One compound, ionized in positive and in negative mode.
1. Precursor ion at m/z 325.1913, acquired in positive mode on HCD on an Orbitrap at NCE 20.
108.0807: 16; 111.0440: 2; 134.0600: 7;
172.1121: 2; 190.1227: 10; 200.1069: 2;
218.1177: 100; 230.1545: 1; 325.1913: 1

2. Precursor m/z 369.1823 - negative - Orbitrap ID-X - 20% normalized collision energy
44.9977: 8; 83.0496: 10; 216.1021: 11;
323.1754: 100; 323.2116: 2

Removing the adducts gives 324.1840 from 325.1913 as [M+H]+; 324.1841 from 369.1823 as [M+HCOO]-.
formula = C20H24N2O2
fragments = from the [M+HCOO]- precursor, 323.1754 C20H23N2O2-; 216.1021 C13H14NO2-; 83.0496 C5H7O-
smiles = Cc1cccc(NC(=O)CCCCC(=O)Nc2cccc(C)c2)c1
